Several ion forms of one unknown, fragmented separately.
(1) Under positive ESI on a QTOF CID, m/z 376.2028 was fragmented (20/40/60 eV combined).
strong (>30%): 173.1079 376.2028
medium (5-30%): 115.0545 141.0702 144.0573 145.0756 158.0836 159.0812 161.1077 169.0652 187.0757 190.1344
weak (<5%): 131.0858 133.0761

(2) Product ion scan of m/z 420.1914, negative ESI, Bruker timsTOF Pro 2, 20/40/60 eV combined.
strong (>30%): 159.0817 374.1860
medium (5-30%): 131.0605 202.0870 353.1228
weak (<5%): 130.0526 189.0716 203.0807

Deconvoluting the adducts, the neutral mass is 375.1955 from 376.2028 as [M+H]+, 375.1932 from 420.1914 as [M+HCOO]-.
Proposed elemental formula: C23H25N3O2
Determine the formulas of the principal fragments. from the [M+HCOO]- precursor, 374.1860 C23H24N3O2-, 202.0870 C12H12NO2-, 159.0817 C11H11O-, 131.0605 C8H7N2-
Structure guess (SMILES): CCn1c(CCNC(=O)C2CC23CCOc2ccccc23)nc2ccccc21
